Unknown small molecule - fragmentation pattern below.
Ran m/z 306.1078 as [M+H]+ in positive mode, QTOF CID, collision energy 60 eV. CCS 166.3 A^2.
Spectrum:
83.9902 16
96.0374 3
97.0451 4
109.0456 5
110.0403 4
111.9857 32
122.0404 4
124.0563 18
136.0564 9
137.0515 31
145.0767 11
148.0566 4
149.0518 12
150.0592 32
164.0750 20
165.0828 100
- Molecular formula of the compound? C15H16FN3OS
- Proposed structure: c1(C(=O)N2CCN(CCC)c3ccc(F)cc32)cscn1
